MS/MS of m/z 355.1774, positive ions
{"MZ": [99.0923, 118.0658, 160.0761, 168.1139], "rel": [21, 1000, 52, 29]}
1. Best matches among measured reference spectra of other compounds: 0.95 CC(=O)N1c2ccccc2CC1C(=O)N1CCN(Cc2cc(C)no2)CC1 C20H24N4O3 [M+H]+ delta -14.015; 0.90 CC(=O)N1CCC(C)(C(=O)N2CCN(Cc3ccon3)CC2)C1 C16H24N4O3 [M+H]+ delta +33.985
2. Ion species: [M+H]+
3. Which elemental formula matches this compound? C19H22N4O3
4. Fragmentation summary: 160.0761 C10H10NO+, 118.0658 C8H8N+
5. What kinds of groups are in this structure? amide, tertiary amine, benzene ring, piperazine
6. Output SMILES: CC(=O)N1c2ccccc2CC1C(=O)N1CCN(Cc2ccon2)CC1
7. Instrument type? Bruker timsTOF Pro 2
8. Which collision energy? 40 eV
9. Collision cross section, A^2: 180.8
